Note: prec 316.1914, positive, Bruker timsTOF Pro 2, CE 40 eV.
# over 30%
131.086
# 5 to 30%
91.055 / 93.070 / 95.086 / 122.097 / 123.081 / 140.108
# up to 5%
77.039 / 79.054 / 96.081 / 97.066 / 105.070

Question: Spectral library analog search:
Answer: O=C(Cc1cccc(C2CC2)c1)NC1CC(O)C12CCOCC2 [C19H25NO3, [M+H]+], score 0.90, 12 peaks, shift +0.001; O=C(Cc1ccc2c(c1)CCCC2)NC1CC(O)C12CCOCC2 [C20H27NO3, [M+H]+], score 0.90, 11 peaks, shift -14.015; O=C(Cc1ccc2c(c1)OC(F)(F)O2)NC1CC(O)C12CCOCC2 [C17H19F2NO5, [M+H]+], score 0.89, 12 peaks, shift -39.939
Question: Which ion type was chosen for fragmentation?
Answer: [M+H]+
Question: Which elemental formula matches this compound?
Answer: C19H25NO3
Question: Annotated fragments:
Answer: 140.108 C8H14NO+; 131.086 C10H11+; 123.081 C8H11O+; 122.097 C8H12N+; 105.070 C8H9+; 95.086 C7H11+; 93.070 C7H9+; 91.055 C7H7+
Question: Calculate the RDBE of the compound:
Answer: 8
Question: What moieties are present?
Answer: amide, alcohol, benzene ring
Question: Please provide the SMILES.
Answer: O=C(Cc1ccc2c(c1)CCC2)NC1CC(O)C12CCOCC2
